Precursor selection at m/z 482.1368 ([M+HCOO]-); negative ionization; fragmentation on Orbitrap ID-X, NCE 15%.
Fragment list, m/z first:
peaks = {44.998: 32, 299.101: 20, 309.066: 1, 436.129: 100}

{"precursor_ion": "C24H21FN3O7-", "formula": "C23H20FN3O5", "groups": "amide, benzene ring, furan, pyrimidine, aryl fluoride", "smiles": "O=C(Cn1c(=O)n(-c2ccc(F)cc2)c(=O)c2oc3ccccc3c21)NCC1CCCO1"}
